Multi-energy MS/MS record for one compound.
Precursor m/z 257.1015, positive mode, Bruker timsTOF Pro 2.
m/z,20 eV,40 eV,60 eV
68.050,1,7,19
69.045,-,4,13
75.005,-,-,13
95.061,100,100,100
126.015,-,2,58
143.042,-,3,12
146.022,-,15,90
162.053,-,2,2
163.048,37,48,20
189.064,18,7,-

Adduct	[M+H]+
Fragments	189.064 C8H8F3N2+, 163.048 C6H6F3N2+, 146.022 C6H3F3N+, 143.042 C6H5F2N2+, 126.015 C6H2F2N+, 95.061 C5H7N2+, 69.045 C3H5N2+
Formula	C11H11F3N4
Smiles	CC(Nc1ccc(C(F)(F)F)cn1)c1cn[nH]c1
